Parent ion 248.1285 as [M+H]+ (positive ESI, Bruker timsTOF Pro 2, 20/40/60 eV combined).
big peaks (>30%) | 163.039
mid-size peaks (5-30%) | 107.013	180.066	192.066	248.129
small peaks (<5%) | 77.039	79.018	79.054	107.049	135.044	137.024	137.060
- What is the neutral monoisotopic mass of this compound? 247.1208
- Precursor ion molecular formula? C14H18NO3+
- Fragment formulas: 192.066 C10H10NO3+, 180.066 C9H10NO3+, 163.039 C9H7O3+, 107.049 C7H7O+, 107.013 C6H3O2+, 77.039 C6H5+
- m/z 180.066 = C9H10NO3+
- Which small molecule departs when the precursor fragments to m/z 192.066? C4H8
- Characteristic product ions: 77.039 = phenyl
- Candidate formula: C14H17NO3
- Anyone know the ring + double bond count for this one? 7
- Can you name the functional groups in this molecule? amide, benzene ring
- Any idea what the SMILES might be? CC1(C)CCN1C(=O)c1cccc2c1OCCO2
- Which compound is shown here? 1-(2,3-dihydro-1,4-benzodioxine-5-carbonyl)-2,2-dimethylazetidine
